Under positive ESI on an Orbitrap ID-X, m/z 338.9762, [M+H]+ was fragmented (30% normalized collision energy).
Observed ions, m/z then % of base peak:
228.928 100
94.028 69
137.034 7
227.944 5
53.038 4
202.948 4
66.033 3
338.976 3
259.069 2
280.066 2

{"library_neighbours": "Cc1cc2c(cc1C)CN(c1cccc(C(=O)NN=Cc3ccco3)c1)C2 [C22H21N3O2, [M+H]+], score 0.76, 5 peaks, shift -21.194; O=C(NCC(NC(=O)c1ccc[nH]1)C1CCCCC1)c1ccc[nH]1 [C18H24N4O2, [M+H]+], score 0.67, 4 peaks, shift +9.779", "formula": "C14H8Cl2N2O2S", "smiles": "c1(C(=O)NN=Cc2ccoc2)sc2cccc(Cl)c2c1Cl"}
